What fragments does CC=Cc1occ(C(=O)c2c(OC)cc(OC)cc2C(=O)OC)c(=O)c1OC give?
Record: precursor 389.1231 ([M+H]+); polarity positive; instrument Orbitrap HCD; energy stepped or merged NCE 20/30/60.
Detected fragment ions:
strong (>30%): 211.061 357.097
medium (5-30%): 69.033 77.038 109.065 137.060 165.055 193.050 233.045 299.056 329.103 389.124
